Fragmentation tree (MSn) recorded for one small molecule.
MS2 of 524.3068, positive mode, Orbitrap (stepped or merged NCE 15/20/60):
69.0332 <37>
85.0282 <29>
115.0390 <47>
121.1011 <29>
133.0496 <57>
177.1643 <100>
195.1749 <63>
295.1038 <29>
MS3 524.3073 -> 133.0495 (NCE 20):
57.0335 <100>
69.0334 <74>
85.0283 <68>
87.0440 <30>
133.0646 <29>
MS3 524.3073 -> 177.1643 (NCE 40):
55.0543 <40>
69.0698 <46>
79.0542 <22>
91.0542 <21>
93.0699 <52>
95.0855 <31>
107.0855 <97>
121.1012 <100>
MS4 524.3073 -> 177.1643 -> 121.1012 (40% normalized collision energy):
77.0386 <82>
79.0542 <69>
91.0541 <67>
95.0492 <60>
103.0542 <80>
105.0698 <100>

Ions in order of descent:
C24H46NO11+ -(C19H37NO7)-> C5H9O4+
C24H46NO11+ -(C11H25NO11)-> C13H21+ -(C4H8)-> C9H13+
ADDUCT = [M+NH4]+
FORMULA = C24H42O11
CLASS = Lipids and lipid-like molecules > Prenol lipids > Terpene glycosides
SMILES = CC(O)C=CC1C(C)CC(OC2OC(COC3OCC(O)(CO)C3O)C(O)C(O)C2O)CC1(C)C
